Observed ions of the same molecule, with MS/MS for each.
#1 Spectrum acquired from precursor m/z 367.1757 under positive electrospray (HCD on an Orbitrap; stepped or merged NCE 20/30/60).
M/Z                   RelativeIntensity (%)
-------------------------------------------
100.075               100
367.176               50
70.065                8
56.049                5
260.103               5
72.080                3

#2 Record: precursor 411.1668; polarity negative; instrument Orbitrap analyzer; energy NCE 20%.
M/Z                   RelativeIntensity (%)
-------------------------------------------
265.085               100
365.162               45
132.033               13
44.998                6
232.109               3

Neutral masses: 366.1684 from 367.1757 as [M+H]+; 366.1686 from 411.1668 as [M+HCOO]-.
Question: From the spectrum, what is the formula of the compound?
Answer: C20H22N4O3
Question: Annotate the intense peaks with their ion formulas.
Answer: from the [M+HCOO]- precursor, 365.162 C20H21N4O3-; 232.109 C12H14N3O2-; 132.033 C7H4N2O-
Question: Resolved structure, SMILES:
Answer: O=C(NCc1ccccc1)Nc1ccc2onc(CN3CCOCC3)c2c1
